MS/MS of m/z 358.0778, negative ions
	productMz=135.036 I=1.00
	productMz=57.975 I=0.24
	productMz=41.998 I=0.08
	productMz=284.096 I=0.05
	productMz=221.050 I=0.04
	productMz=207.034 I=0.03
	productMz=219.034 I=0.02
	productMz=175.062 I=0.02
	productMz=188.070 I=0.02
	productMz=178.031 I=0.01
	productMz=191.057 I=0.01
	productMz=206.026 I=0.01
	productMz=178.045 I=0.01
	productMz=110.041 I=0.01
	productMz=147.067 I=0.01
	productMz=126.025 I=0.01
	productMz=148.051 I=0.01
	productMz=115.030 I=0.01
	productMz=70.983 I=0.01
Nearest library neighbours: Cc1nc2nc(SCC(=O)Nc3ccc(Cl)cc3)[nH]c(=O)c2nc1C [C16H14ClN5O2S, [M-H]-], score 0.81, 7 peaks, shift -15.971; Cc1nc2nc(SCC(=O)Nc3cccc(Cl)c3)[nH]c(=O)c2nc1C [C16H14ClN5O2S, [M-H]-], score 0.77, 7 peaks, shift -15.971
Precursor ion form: [M-H]-
Possible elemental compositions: C16H14FN5O2S (-0.4 ppm), C18H18ClN3OS (-2.3 ppm), C11H18FNO11 (-3.7 ppm); 53 CHNOPSFCl formulas within 5 ppm
Which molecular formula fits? C16H14FN5O2S
Diagnostic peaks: 41.998 = cyanate
Resolved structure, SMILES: Cc1nc2nc(SCC(=O)Nc3ccc(F)cc3)[nH]c(=O)c2nc1C
Which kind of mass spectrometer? Orbitrap ID-X
CE: 60% (normalized)
